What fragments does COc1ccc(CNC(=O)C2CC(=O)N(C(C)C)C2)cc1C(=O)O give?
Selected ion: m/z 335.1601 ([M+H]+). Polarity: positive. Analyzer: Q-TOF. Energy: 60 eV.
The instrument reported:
INTENSE, >30%: m/z 77.039 [C6H5+]; 105.034 [C7H5O+]; 133.029 [C8H5O2+]; 149.061 [C9H9O2+]
MODERATE, 5-30%: m/z 84.045 [C4H6NO+]; 89.039 [C7H5+]; 91.055 [C7H7+]; 106.041 [C7H6O+]; 119.050 [C8H7O+]; 121.066 [C8H9O+]; 132.045 [C8H6NO+]; 165.056 [C9H9O3+]
FAINT, <5%: m/z 90.047 [C7H6+]; 93.070 [C7H9+]; 164.071 [C9H10NO2+]; 218.082 [C12H12NO3+]
Collision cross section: 172.9
